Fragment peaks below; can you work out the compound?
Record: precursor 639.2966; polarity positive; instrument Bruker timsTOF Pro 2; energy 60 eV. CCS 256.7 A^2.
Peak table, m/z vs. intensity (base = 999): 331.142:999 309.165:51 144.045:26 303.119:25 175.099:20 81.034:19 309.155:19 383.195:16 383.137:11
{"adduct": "[2M+Na]+", "formula": "C19H20N2O2", "smiles": "N(Cc1ccco1)(C(=O)c1ccc2cc[nH]c2c1)C1CCCC1"}
